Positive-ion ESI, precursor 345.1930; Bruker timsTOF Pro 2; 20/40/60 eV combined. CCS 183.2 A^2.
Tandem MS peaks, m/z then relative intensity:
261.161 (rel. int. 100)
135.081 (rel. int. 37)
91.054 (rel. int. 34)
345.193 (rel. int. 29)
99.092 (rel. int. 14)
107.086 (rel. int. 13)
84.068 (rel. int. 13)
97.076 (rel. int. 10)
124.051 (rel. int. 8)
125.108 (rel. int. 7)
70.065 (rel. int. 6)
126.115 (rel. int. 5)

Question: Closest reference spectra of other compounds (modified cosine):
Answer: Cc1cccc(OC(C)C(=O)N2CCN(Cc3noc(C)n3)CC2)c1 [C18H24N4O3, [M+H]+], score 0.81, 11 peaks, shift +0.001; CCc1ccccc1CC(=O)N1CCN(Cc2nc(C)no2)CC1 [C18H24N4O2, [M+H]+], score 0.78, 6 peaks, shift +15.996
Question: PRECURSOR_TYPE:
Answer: [M+H]+
Question: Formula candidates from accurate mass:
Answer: C18H24N4O3 (+2.6 ppm), C16H26F2N4S (+3.2 ppm), C15H28N4O3S (-7.2 ppm), C23H24N2O (-9.1 ppm), C15H26ClFN6 (-10.0 ppm); 42 CHNOPSFCl formulas within 10 ppm
Question: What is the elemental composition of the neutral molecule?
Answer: C18H24N4O3
Question: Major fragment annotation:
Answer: 261.161 C15H21N2O2+; 135.081 C9H11O+; 124.051 C5H6N3O+; 107.086 C8H11+; 99.092 C5H11N2+; 97.076 C5H9N2+; 91.054 C7H7+; 84.068 C4H8N2+
Question: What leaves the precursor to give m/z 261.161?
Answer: C3H4N2O
Question: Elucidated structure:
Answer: Cc1ccc(OC(C)C(=O)N2CCN(Cc3noc(C)n3)CC2)cc1
